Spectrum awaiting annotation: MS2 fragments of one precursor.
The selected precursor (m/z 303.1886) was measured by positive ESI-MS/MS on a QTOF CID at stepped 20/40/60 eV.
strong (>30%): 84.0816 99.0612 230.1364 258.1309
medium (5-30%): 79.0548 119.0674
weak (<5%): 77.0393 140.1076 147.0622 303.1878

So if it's [M+H]+, the molecule itself is 303.1886 - 1.0073 = 302.1813 Da.
Within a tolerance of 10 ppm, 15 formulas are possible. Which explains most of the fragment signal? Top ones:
C10H22N8O3 -0.5 ppm, 88%
C15H24F2N2O2 +2.4 ppm, 100%
C15H27FN2OS -4.9 ppm, 95%
C18H23FN2O +6.2 ppm, 95%
C8H21F3N8O +7.6 ppm, 86%
The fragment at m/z 119.0674 argues against C18H23FN2O, since only C15H24F2N2O2 gives a fit, namely C6H9F2+.
Looks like C15H24F2N2O2 is the answer: fragments fit, +2.4 ppm, RDBE 4.
What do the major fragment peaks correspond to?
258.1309 C13H18F2NO2+, loss of dimethylamine or ethylamine (C2H7N)
230.1364 C12H18F2NO+, loss of C3H7NO
119.0674 C6H9F2+, loss of C9H16N2O2
99.0612 C6H8F+, loss of C9H17FN2O2
84.0816 C5H10N+, loss of C10H15F2NO2
Substructure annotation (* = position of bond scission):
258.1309 *C(=O)C1(NC(=O)C2CCC(F)(F)CC2)CCCC1
230.1364 *C1(NC(=O)C2CCC(F)(F)CC2)CCCC1
119.0674 *C1CCC(F)(F)CC1
84.0816 *NC1(*)CCCC1
The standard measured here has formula C15H24F2N2O2 and structure CCNC(=O)C1(NC(=O)C2CCC(F)(F)CC2)CCCC1.
